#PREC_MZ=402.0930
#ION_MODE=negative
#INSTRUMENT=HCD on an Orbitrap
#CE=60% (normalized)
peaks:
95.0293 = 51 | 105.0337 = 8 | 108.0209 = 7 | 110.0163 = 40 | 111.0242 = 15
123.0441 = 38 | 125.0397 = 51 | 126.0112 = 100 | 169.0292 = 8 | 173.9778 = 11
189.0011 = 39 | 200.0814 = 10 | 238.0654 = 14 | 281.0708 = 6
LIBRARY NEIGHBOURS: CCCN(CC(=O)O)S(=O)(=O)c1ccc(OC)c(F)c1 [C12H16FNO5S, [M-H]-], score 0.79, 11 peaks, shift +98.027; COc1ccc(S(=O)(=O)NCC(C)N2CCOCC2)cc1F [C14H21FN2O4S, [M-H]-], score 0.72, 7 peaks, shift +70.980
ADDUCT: [M-H]-
FORMULA: C19H18FN3O4S
FRAGMENTS: 238.0654 C10H12N3O2S-
GROUPS: methoxy, aniline nitrogen, sulfonamide, benzene ring, aryl fluoride
SMILES: COc1ccc(-c2ccc(C)c(NS(=O)(=O)c3ccc(OC)c(F)c3)c2)nn1
